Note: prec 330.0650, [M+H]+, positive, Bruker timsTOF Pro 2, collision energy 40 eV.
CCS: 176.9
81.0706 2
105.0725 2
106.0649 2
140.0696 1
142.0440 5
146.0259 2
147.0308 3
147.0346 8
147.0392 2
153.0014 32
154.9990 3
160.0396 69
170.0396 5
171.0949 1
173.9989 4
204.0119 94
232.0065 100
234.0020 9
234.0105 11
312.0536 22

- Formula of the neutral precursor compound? C14H11N5O3S
- Please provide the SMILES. Cn1cnc(NC(=O)c2csc(-c3ccc4c(c3)OCO4)n2)n1
- Common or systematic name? 2-(1,3-dioxaindan-5-yl)-N-(1-methyl-1H-1,2,4-triazol-3-yl)-1,3-thiazole-4-carboxamide
